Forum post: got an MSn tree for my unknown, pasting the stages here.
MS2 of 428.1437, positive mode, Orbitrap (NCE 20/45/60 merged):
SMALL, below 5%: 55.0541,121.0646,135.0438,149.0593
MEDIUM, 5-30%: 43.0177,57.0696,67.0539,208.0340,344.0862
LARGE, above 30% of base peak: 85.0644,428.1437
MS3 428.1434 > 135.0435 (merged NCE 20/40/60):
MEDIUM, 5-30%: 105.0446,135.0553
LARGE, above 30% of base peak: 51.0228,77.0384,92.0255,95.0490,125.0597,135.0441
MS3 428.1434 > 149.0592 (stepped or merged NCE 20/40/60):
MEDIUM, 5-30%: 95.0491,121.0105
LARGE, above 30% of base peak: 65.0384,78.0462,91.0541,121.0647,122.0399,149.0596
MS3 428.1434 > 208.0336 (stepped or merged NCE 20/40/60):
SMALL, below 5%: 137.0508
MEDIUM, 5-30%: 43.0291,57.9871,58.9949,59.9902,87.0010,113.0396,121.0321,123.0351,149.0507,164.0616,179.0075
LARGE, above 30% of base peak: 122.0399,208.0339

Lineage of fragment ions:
C22H23FN3O3S+ -(C14H16FN3OS)-> C8H7O2+
C22H23FN3O3S+ -(C13H14FN3OS)-> C9H9O2+
C22H23FN3O3S+ -(C13H16O3)-> C9H7FN3S+
1. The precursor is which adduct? [M+H]+
2. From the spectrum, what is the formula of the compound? C22H22FN3O3S
3. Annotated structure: COc1cccc(C(=O)CSc2nnc(-c3ccc(F)cc3)n2CC2CCCO2)c1
